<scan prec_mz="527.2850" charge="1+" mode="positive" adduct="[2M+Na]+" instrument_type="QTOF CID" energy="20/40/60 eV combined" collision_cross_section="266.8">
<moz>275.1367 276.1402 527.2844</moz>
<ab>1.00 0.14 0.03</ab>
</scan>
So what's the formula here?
C13H20N2O3
